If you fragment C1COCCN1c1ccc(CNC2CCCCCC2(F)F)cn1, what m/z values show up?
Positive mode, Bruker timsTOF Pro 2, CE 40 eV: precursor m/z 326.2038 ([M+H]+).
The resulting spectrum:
**0-5%** 133.0766, 120.0692, 108.0814
**5-30%** 282.1785 [C15H22F2N3+], 178.1106 [C10H14N2O+], 177.1034 [C10H13N2O+], 165.1031 [C9H13N2O+], 134.0844 [C8H10N2+], 121.0767
**30-100%** 326.2046 [C17H26F2N3O+], 179.1188 [C10H15N2O+], 135.0923
CCS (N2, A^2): 182.1
